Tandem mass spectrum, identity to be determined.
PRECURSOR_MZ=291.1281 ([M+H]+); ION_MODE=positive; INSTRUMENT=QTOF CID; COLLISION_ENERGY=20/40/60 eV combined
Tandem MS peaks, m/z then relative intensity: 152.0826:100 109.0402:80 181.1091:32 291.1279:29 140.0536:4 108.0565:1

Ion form [M+H]+; neutral M computed as 291.1281 - 1.0073 = 290.1208.
Neutral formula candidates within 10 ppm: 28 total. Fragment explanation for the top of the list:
C14H18N4OS +2.4 ppm, 100%
C9H13F3N8 -2.4 ppm, 100%
C10H18N4O6 -6.2 ppm, 100%
Fragment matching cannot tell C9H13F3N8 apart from C14H18N4OS; the correct formula is C14H18N4OS (+2.4 ppm, RDBE 8).
Assigned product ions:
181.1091 C8H13N4O+, loss of C6H6S
152.0826 C7H10N3O+, loss of C7H9NS
140.0536 C7H10NS+, loss of C7H9N3O
109.0402 C5H5N2O+, loss of C9H14N2S
Fragmentation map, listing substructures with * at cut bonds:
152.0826 *CCNC(=O)c1ccnn1C
140.0536 *N1CCc2sccc2C1
109.0402 *C(=O)c1ccnn1C
Final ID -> Cn1nccc1C(=O)NCCN1CCc2sccc2C1 | C14H18N4OS
Exact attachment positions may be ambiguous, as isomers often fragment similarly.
